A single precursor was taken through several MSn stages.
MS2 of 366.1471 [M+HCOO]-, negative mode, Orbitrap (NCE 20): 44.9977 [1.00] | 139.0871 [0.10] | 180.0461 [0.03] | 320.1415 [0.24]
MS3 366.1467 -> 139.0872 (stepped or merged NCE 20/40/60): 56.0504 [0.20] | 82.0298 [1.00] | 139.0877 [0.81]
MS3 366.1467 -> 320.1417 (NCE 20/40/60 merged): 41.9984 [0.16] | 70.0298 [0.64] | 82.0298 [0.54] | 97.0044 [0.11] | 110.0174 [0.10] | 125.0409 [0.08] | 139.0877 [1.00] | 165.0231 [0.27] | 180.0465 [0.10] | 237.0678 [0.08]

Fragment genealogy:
C17H21FN3O5- -(C10H10FNO4)-> C7H11N2O-
C17H21FN3O5- -(CH2O2)-> C16H19FN3O3-
- Empirical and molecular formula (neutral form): C16H20FN3O3
- Structural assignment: COc1cc(F)cc(CNC(=O)N2CCN(C3CC3)C(=O)C2)c1
